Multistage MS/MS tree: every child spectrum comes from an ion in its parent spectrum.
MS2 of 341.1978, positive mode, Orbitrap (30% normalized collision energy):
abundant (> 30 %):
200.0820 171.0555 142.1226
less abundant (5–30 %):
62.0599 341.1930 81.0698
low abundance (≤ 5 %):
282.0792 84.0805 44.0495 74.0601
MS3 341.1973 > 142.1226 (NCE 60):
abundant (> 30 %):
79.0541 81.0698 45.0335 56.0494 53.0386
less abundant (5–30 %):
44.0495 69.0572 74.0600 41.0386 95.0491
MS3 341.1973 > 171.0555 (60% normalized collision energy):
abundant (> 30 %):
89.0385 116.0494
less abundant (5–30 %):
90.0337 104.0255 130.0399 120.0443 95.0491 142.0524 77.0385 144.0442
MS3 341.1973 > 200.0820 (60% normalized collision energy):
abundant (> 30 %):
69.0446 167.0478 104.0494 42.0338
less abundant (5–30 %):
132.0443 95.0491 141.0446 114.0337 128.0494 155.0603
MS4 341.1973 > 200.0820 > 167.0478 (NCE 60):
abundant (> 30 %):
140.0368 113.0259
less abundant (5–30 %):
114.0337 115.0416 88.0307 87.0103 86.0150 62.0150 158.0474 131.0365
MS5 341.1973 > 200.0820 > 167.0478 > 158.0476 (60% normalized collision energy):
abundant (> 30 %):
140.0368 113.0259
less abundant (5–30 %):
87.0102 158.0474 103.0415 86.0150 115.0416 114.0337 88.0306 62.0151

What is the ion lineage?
C19H25N4O2+ -(C11H9N3O)-> C8H16NO+
C19H25N4O2+ -(C9H18N2O)-> C10H7N2O+
C19H25N4O2+ -(C8H15NO)-> C11H10N3O+ -(CH5O)-> C10H5N3+
What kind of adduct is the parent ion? [M+H]+. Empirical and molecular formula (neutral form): C19H24N4O2. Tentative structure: Cn1cc(NC(=O)N2CCOC3(CCCC3)C2)c(-c2ccccc2)n1.
